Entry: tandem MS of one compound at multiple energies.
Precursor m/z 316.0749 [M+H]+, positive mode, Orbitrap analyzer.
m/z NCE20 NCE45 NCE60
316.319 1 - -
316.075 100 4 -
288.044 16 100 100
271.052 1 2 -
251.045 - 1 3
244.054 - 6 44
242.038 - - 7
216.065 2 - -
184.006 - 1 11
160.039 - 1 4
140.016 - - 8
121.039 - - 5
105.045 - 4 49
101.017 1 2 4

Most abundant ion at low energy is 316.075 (C15H14N3O3S+); at high energy it is 288.044 (C13H10N3O3S+).
{"fragments": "288.044 C13H10N3O3S+; 244.054 C12H10N3OS+", "formula": "C15H13N3O3S", "smiles": "CCOC(=O)c1sc2nc(-c3ccncc3)[nH]c(=O)c2c1C", "name": "ethyl 5-methyl-4-oxo-2-(4-pyridinyl)-3,4-dihydrothieno[2,3-d]pyrimidine-6-carboxylate"}
